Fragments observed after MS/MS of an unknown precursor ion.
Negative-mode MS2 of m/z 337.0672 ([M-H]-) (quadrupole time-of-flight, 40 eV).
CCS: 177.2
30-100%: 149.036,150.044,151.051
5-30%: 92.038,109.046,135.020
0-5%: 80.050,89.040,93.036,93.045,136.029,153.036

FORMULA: C15H15FN2O4S
SMILES: COC(=O)c1ccnc(NS(=O)(=O)Cc2ccc(C)c(F)c2)c1
NAME: methyl 2-[(3-fluoro-4-methylphenyl)methanesulfonamido]pyridine-4-carboxylate
